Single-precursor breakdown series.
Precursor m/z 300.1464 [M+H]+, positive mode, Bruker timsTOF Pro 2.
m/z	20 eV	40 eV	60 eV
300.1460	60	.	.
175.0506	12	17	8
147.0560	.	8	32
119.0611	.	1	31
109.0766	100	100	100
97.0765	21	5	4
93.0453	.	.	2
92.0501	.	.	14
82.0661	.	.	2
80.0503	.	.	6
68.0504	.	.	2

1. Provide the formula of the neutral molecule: C15H17N5O2
2. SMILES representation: Cc1c(CNC(=O)c2ccc3c(c2)[nH]c(=O)n3C)cnn1C
